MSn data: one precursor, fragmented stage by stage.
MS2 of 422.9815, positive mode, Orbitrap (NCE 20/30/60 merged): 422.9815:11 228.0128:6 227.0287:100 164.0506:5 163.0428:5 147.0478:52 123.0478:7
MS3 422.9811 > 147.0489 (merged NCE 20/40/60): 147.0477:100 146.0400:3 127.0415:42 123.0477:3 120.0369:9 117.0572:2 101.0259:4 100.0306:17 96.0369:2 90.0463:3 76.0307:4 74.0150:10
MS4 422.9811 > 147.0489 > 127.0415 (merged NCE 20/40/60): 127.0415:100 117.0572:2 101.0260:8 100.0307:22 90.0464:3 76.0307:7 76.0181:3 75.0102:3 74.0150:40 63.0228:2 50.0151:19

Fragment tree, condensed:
C17H13BrFN2O3S+ -(C8H7BrNO3S)-> C9H6FN+ -(FH)-> C9H5N+
adduct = [M+H]+
formula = C17H12BrFN2O3S
smiles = O=C(Cc1ccc(Br)cc1)NS(=O)(=O)c1ccc(F)c2ncccc12
